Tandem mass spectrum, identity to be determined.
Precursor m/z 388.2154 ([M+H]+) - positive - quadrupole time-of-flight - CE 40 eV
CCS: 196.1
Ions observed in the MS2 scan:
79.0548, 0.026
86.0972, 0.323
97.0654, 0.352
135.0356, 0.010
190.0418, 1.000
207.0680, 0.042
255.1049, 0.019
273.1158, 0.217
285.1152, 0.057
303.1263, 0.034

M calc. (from [M+H]+): 388.2154 - 1.0073 = 387.2081 Da
Elemental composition C20H26FN5O2 (+2.8 ppm, RDBE 10), picked from 56 formulas within 10 ppm.
How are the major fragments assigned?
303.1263 C15H16FN4O2+, loss of piperidine (C5H11N)
285.1152 C15H14FN4O+, loss of C5H13NO
273.1158 C14H14FN4O+, loss of C6H13NO
207.0680 C9H8FN4O+, loss of C11H19NO
190.0418 C9H5FN3O+, loss of C11H22N2O
97.0654 C6H9O+, loss of C14H18FN5O
86.0972 C5H12N+, loss of C15H15FN4O2
Structural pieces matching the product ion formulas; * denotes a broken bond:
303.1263 *C1(CNC(=O)c2cnn(-c3ccc(F)cc3)n2)CCOCC1
207.0680 *NC(=O)c1cnn(-c2ccc(F)cc2)n1
190.0418 *C(=O)c1cnn(-c2ccc(F)cc2)n1
97.0654 *CC1(*)CCOCC1
ID: O=C(NCC1(N2CCCCC2)CCOCC1)c1cnn(-c2ccc(F)cc2)n1  FORMULA: C20H26FN5O2
